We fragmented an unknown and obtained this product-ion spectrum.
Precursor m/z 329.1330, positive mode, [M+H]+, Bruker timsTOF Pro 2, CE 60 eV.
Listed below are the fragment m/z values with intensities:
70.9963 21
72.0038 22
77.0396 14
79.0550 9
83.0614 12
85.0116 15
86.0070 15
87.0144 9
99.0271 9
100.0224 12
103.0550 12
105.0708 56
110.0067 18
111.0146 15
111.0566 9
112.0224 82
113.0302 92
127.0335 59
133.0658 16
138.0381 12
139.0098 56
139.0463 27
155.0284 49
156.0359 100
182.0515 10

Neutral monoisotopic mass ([M+H]+): 329.1330 - 1.0073 = 328.1257 Da
57 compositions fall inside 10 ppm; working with C18H20N2O2S (+3.6 ppm; RDBE 10).
Main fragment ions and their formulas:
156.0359 C6H8N2OS+, loss of C12H13O
139.0098 C6H5NOS+, loss of C12H16NO
127.0335 C5H7N2S+, loss of C13H14O2
113.0302 C5H7NS+, loss of C13H14NO2
112.0224 C5H6NS+, loss of C13H15NO2
Answer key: 2-(cyclopropylmethyl)-N-(3,4-dihydro-2H-1-benzopyran-4-yl)-4-methyl-1,3-thiazole-5-carboxamide (C18H20N2O2S); SMILES Cc1nc(CC2CC2)sc1C(=O)NC1CCOc2ccccc21
